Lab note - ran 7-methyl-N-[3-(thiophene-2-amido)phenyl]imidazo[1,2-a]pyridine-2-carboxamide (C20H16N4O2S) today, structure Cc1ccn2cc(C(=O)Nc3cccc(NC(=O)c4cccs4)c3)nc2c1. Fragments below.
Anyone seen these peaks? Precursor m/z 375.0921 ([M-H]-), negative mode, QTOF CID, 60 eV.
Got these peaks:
82.996 (100, C4H3S-), 103.030 (5, C6H3N2-), 105.047 (5, C6H5N2-), 130.055 (7, C8H6N2-), 131.062 (78, C8H7N2-), 159.020 (6, C8H3N2O2-), 273.079 (2, C16H9N4O-), 291.090 (3, C16H11N4O2-)
Collision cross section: 198.6
